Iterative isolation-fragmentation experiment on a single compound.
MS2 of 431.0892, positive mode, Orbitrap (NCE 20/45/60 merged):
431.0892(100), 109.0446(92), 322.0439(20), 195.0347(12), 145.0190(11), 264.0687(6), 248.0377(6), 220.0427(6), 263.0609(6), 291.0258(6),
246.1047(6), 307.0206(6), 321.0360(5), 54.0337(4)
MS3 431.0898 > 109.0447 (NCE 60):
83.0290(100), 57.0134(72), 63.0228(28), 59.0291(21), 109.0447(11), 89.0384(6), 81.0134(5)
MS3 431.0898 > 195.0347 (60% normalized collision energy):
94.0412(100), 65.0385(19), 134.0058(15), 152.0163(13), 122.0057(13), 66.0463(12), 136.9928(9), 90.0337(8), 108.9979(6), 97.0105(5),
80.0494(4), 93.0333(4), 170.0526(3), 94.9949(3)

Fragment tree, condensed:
C21H20FN2O3S2+ -(C14H14N2O3S2)-> C7H6F+
ADDUCT	[M+H]+
FORMULA	C21H19FN2O3S2
SMILES	COc1ccc(-n2c(SCc3ccccc3F)nc3c(c2=O)SCC3)cc1OC
